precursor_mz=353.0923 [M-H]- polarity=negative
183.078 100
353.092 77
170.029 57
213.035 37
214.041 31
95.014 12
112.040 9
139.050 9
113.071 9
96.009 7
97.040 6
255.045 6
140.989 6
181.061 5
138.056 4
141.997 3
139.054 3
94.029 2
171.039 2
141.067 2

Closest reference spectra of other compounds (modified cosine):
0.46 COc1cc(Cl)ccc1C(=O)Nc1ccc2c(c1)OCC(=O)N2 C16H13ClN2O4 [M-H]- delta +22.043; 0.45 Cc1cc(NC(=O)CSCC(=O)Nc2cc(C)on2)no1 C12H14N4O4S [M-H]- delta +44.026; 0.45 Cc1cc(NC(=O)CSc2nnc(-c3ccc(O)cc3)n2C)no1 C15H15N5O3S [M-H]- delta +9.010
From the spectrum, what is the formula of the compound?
C14H18N4O5S
Looking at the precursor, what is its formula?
C14H17N4O5S-
What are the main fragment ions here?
213.035 C8H9N2O3S-, 183.078 C8H11N2O3-, 170.029 C7H8NO2S-, 112.040 C5H6NO2-, 95.014 C5H3O2-
What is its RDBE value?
8
What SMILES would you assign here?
C(=O)(CSCC(=O)Nc1cc(C)on1)N(CC)C1CC(=O)NC1=O
MS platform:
Bruker timsTOF Pro 2
Which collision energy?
20/40/60 eV combined
Collision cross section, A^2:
183.5
